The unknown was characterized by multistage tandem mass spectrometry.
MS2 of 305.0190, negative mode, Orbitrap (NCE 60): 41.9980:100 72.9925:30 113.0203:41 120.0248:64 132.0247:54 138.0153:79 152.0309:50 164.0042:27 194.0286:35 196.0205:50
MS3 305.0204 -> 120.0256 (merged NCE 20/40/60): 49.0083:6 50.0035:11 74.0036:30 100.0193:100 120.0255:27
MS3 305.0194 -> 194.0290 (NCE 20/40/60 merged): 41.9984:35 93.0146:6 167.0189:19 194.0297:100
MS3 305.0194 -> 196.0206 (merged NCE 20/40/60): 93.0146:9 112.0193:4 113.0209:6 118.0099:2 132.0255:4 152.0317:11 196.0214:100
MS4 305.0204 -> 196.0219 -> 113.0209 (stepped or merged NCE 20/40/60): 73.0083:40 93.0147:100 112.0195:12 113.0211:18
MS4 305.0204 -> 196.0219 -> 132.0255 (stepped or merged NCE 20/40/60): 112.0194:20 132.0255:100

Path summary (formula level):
C14H7F2N2O2S- -(C7H4FNO2S)-> C7H3FN-
{"adduct": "[M-H]-", "formula": "C14H8F2N2O2S", "smiles": "c1ccc(-c2cc(NC(=O)c3cc(F)cc(F)c3)on2)s1", "name": "3,5-DIFLUORO-N-[3-(THIOPHEN-2-YL)-1,2-OXAZOL-5-YL]BENZAMIDE"}
